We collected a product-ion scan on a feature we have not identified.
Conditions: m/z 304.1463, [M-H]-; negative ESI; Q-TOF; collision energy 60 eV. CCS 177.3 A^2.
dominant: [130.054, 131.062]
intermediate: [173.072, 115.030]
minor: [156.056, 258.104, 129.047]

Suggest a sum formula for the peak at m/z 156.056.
C9H6N3-
So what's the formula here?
C19H19N3O
DBE:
12
Present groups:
amide, benzene ring, imidazole
Top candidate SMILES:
Cc1nc2c(C(=O)NC3(c4ccccc4)CCC3)cccc2[nH]1
